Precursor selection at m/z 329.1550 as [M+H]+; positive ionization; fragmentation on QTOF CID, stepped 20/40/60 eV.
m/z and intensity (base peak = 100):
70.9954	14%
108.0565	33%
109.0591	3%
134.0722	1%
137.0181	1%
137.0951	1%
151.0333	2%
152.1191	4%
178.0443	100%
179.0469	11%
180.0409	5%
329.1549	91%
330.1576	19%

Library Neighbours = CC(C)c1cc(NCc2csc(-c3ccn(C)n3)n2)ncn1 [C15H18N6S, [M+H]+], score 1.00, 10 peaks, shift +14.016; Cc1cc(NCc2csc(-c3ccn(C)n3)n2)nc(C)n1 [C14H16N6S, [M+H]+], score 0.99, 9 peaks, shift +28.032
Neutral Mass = 328.1470
Formula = C16H20N6S
Fragments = 178.0443 C8H8N3S+; 152.1191 C8H14N3+; 108.0565 C5H6N3+
Groups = pyrazole; thiazole; pyrimidine
Smiles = Cn1ccc(-c2nc(CNc3ccnc(C(C)(C)C)n3)cs2)n1
Name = 2-tert-butyl-N-{[2-(1-methyl-1H-pyrazol-3-yl)-1,3-thiazol-4-yl]methyl}pyrimidin-4-amine
